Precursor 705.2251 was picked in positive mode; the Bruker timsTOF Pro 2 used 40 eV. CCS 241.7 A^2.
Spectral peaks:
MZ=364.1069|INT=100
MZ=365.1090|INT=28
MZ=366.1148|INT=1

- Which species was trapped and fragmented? [2M+Na]+
- Composition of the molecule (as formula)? C18H16FN3O3
- Peak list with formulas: 364.1069 C18H16FN3NaO3+
- Unsaturation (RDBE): 12
